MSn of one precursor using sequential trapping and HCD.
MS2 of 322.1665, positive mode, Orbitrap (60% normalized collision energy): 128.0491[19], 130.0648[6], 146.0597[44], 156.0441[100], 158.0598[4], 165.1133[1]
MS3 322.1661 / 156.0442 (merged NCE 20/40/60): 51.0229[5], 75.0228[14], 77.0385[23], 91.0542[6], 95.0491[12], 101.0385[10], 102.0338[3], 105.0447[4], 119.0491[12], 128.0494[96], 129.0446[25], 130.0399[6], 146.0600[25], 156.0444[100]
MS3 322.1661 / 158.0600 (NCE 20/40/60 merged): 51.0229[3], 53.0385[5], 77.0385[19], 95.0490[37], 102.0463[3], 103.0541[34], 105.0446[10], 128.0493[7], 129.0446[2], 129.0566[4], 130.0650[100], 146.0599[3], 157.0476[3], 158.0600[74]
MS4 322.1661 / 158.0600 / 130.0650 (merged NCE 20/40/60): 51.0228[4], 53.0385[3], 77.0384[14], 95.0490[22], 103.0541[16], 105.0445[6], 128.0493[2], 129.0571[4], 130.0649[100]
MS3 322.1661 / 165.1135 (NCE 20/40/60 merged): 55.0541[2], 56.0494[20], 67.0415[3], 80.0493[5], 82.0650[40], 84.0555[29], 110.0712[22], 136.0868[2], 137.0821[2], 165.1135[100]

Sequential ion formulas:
C18H20N5O+, minus C8H14N4 gives C10H6NO+
C18H20N5O+, minus C8H12N4 gives C10H8NO+, minus CO gives C9H8N+
C18H20N5O+, minus C10H7NO gives C8H13N4+
Adduct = [M+H]+
Formula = C18H19N5O
Smiles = n1c(C2CCN(C(=O)c3ccc4ncccc4c3)CC2)n[nH]c1C
Name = 6-[4-(5-METHYL-4H-1,2,4-TRIAZOL-3-YL)PIPERIDINE-1-CARBONYL]QUINOLINE
